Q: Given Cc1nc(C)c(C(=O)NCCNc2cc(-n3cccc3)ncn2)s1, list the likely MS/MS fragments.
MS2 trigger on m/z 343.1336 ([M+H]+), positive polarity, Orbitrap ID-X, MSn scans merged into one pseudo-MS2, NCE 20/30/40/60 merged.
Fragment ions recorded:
70.995, 100; 112.021, 66 = C5H6NS+; 140.016, 63 = C6H6NOS+; 183.059, 62 = C8H11N2OS+; 343.133, 55 = C16H19N6OS+; 187.098, 52 = C10H11N4+; 44.979, 49; 161.082, 45 = C8H9N4+; 325.123, 33 = C16H17N6S+; 117.045, 26; 67.029, 12 = C3H3N2+; 93.045, 10 = C5H5N2+; 68.049, 7 = C4H6N+; 134.071, 7; 44.049, 5 = C2H6N+; 63.023, 5; 90.034, 4; 230.104, 3 = C11H12N5O+; 284.097, 3; 160.087, 3
